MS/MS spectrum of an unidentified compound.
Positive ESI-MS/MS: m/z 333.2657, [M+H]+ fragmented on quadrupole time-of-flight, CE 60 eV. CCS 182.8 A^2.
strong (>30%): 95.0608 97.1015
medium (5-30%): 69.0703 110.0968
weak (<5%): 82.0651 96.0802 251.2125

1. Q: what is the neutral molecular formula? C19H32N4O
2. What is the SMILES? CCC1(C(=O)NCCC2CCN(Cc3nccn3C)C2)CCCC1
3. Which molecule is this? 1-ethyl-N-(2-{1-[(1-methyl-1H-imidazol-2-yl)methyl]pyrrolidin-3-yl}ethyl)cyclopentane-1-carboxamide
